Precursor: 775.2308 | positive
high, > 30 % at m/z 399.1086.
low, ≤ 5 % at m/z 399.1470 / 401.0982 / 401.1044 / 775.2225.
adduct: [2M+Na]+
formula: C17H20N4O4S
instrument: Bruker timsTOF Pro 2
collision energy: 20 eV
ccs: 275.6
